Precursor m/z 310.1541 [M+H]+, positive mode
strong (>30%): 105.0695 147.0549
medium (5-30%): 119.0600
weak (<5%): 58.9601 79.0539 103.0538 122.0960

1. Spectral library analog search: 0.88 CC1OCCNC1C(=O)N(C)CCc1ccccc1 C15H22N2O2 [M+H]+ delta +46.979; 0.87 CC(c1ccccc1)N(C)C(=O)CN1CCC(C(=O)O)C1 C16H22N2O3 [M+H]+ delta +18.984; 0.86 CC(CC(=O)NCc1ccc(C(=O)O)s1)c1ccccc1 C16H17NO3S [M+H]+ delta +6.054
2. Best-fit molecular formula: C18H19N3O2
3. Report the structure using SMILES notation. C(=O)(CC1Nc2ccccc2NC1=O)NCCc1ccccc1
4. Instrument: Orbitrap ID-X
5. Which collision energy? NCE 60
